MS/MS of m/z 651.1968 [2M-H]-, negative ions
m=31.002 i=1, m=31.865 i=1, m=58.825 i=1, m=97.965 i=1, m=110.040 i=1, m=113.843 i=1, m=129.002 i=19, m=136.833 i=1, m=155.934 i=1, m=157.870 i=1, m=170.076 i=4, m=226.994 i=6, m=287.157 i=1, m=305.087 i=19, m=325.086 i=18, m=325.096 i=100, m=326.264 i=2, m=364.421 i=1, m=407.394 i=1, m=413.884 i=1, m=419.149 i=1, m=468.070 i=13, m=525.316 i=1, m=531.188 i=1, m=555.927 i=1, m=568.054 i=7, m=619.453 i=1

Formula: C11H17F3N4O2S
Rdbe: 4
Smiles: CC(C)CN(CC(F)(F)F)C(=O)CSc1n[nH]c(=O)n1C
Instrument: Bruker timsTOF Pro 2
Collision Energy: 40 eV
Ccs: 227.6
